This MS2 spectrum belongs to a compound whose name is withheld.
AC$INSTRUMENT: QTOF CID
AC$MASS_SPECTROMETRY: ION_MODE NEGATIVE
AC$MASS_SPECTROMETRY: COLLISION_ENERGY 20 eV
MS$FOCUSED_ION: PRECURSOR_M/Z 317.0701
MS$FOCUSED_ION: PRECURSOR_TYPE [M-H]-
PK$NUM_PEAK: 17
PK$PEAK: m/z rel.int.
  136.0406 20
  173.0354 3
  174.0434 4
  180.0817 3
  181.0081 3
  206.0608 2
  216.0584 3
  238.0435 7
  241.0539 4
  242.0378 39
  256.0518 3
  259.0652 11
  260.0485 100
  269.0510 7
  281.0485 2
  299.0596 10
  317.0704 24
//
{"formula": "C16H15ClN2O3", "smiles": "c1cccc(OCC(=O)NCc2cccc(Cl)c2)c1C(N)=O", "name": "2-({[(3-chlorophenyl)methyl]carbamoyl}methoxy)benzamide"}
